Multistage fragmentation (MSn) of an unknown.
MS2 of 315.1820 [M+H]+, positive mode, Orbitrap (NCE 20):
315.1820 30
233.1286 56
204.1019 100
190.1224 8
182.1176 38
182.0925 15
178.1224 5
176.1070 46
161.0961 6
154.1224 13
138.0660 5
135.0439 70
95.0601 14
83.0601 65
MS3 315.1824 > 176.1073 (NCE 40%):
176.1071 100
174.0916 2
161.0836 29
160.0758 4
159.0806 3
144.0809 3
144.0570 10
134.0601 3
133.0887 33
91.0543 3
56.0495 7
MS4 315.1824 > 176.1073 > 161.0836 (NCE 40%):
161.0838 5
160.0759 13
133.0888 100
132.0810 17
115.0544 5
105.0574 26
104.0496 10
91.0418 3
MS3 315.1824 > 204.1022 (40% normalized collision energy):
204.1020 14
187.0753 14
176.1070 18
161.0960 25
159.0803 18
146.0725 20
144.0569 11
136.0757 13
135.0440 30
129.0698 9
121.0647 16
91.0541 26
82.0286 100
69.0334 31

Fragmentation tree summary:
C17H23N4O2+ -(C6H9N3O)-> C11H14NO+ -(CH3)-> C10H11NO+
C17H23N4O2+ -(C5H9N3)-> C12H14NO2+
Candidate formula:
C17H22N4O2
Inferred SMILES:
N1(C(=O)NCc2cnn(C)c2)CCCC1c1cccc(OC)c1
